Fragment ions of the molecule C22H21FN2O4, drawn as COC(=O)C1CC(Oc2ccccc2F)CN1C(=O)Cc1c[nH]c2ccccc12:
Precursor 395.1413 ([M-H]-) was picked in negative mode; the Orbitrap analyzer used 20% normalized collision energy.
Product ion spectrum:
mz: 111.0248, int: 100; mz: 251.0818, int: 3; mz: 343.1077, int: 5; mz: 363.1138, int: 6; mz: 395.1401, int: 14
